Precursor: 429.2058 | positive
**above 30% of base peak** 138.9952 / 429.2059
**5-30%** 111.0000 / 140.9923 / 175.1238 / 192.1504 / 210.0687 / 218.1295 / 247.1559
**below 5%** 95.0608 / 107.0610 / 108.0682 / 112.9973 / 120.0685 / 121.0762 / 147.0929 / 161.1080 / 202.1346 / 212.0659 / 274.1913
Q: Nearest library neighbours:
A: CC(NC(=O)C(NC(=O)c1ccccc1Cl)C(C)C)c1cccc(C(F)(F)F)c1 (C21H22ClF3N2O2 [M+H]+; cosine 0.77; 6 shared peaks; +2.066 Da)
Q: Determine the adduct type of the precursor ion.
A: [M+H]+
Q: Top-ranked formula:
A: C23H29ClN4O2
Q: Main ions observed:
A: 247.1559 C13H19N4O+; 218.1295 C12H16N3O+; 210.0687 C11H13ClNO+; 202.1346 C12H16N3+; 192.1504 C11H18N3+; 175.1238 C11H15N2+; 138.9952 C7H4ClO+; 111.0000 C6H4Cl+
Q: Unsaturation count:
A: 11
Q: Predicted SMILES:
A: CC(C)C(NC(=O)c1ccccc1Cl)C(=O)NCC1CCN(c2ccncc2)CC1
Q: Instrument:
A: Bruker timsTOF Pro 2
Q: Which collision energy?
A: stepped 20/40/60 eV
Q: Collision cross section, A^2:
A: 196.3
